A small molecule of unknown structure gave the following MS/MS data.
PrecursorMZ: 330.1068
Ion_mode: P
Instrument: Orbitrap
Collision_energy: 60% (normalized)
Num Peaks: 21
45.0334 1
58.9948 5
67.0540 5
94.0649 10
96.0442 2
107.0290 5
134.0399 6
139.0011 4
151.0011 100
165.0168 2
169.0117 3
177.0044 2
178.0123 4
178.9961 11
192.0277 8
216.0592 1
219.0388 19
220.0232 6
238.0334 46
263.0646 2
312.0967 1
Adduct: [M+H]+
Formula: C17H16FN3OS
Smiles: Cc1nc(C(=O)NCCn2cccc2)c(-c2ccc(F)cc2)s1
